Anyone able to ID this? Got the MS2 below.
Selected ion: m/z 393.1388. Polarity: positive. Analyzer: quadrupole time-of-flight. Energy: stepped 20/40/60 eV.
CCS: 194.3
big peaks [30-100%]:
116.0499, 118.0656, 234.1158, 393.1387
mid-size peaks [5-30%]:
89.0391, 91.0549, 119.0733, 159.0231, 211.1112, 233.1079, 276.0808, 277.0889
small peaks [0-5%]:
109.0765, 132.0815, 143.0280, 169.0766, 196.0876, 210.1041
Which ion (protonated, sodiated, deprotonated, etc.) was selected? [M+H]+
Formula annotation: C21H20N4O2S
What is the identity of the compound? 4-{[4-(2,3-dihydro-1H-indole-1-sulfonyl)-3,5-dimethyl-1H-pyrazol-1-yl]methyl}benzonitrile
Predicted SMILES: Cc1nn(Cc2ccc(C#N)cc2)c(C)c1S(=O)(=O)N1CCc2ccccc21
